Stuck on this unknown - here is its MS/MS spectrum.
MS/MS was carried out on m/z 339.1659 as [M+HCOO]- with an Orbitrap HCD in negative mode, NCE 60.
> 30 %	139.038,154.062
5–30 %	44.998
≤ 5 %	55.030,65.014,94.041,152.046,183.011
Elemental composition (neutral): C14H22N4O3
Q: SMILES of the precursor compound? COC(=O)c1cc(NC(=O)NCC2(C(C)C)CC2)n(C)n1
Which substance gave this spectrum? methyl 1-methyl-5-[({[1-(propan-2-yl)cyclopropyl]methyl}carbamoyl)amino]-1H-pyrazole-3-carboxylate
